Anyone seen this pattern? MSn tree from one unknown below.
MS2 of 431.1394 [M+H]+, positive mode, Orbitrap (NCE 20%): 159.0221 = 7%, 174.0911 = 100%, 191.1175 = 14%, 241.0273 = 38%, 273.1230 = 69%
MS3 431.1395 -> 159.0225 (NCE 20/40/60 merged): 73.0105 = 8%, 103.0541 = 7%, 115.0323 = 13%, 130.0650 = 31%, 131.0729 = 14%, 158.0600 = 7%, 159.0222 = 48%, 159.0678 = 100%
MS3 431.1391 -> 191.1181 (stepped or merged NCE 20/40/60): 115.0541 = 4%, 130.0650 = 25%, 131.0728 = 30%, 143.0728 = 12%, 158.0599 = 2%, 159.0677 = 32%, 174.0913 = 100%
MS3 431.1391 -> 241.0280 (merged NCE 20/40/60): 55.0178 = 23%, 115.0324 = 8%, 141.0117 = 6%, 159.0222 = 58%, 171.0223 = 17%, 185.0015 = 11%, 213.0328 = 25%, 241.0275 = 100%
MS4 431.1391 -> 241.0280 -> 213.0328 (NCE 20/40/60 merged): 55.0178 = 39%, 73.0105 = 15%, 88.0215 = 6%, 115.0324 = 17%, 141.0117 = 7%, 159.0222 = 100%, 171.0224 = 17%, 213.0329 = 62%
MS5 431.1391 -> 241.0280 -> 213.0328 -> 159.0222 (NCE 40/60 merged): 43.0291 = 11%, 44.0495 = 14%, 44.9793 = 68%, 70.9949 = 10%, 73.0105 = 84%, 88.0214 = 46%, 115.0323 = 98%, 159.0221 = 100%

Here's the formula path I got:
C20H23N4O5S+ -(C9H8N2O4S)-> C11H15N2O+
C20H23N4O5S+ -(C11H14N2O)-> C9H9N2O4S+ -(CO)-> C8H9N2O3S+ -(C3H2O)-> C5H7N2O2S+
Candidate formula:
C20H22N4O5S
Compound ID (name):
EiM08-26631
Annotation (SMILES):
n1c(NC(=O)CCC(=O)O)sc(C(=O)NCCc2c[nH]c3ccc(OC)cc23)c1C
